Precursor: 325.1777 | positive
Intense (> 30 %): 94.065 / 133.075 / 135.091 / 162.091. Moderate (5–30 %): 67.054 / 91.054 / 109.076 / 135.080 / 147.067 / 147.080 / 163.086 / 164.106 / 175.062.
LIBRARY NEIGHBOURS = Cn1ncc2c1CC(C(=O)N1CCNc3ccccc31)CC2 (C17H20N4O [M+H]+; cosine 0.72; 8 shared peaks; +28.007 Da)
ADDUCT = [M]+
FORMULA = C19H23N3O2
RDBE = 10
INSTRUMENT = Orbitrap ID-X
COLLISION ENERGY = NCE 60
